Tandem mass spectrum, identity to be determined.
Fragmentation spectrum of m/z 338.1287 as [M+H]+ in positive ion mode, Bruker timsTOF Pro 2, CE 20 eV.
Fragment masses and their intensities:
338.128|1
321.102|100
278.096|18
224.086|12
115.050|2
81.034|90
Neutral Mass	337.1209
Fragments	321.102 C14H17N4O3S+, 278.096 C13H16N3O2S+, 81.034 C5H5O+
Neutral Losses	H3N (ammonia) to 321.102
Formula	C14H19N5O3S
Groups	amide, urea, thioether, furan
Smiles	CC(C)c1nnc(SCCC(=O)NC(N)=O)n1Cc1ccco1
